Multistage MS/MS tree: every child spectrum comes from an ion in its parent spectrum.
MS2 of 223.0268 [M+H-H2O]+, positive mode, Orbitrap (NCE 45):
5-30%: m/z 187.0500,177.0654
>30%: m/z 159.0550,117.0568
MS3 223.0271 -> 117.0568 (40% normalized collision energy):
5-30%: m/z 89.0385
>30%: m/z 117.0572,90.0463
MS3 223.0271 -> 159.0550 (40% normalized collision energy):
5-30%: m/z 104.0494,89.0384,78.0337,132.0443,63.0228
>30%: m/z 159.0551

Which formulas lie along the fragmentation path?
C10H8ClN2O2+ -(C2HClNO2)-> C8H7N+
C10H8ClN2O2+ -(CHClO)-> C9H7N2O+
1. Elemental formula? C10H9ClN2O3
2. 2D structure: O=C(O)c1ccc(Cl)c(N2CCNC2=O)c1
